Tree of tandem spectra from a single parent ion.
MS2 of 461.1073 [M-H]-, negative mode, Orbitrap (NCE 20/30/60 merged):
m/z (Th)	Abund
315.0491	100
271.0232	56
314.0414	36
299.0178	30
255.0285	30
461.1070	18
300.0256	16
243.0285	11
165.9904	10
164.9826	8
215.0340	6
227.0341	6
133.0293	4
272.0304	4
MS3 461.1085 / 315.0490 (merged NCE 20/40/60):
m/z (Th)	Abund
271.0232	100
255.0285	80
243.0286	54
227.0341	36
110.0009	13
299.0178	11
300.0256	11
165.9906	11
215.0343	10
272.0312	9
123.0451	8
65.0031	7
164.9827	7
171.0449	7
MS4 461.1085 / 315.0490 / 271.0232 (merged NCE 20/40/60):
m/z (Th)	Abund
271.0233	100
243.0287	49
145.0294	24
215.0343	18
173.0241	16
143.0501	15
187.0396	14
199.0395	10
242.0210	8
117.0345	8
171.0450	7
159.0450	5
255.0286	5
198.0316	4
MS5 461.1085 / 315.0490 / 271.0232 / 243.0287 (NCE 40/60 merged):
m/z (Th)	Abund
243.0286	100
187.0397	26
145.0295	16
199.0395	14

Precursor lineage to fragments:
C22H21O11-, minus C6H10O4 gives C16H11O7-, minus C2H4O gives C14H7O6-, minus CO gives C13H7O5-
Formula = C22H22O11
Smiles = COc1cc(O)c2c(=O)c(OC3OC(C)C(O)C(O)C3O)c(-c3ccc(O)cc3)oc2c1O
